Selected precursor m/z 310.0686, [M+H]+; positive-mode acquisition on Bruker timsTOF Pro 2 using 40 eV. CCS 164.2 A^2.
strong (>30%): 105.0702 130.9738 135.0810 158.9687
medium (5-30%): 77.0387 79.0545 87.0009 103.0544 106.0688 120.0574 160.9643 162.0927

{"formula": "C13H15N3O2S2", "fragments": "158.9687 C4H3N2OS2+; 135.0810 C9H11O+; 130.9738 C3H3N2S2+", "diagnostic_ions": "77.0387 = phenyl", "smiles": "COc1ccc(CCNC(=O)CSc2nncs2)cc1"}
